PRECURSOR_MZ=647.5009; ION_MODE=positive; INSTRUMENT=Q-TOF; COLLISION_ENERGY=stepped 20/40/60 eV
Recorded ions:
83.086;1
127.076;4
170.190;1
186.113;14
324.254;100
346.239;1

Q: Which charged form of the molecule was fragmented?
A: [2M+H]+
Q: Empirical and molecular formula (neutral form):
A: C19H33NO3
Q: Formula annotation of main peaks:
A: 324.254 C19H34NO3+; 186.113 C9H16NO3+; 127.076 C7H11O2+
Q: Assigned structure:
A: C1CC2C(CO1)COC2C(=O)N(C)C1CCC(C(C)(C)C)CC1
